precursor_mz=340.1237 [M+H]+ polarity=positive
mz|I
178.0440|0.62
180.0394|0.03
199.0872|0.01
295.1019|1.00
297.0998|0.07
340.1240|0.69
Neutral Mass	339.1154
Formula	C17H17N5OS
Fragments	295.1019 C16H15N4S+; 178.0440 C8H8N3S+
Groups	amide, aniline nitrogen, benzene ring, pyrazole, thiazole
Smiles	c1nn(C)cc1-c1nc(CN2c3ccccc3CC2C(N)=O)cs1
Instrument	Bruker timsTOF Pro 2
Collision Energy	20 eV
Ccs	178.6
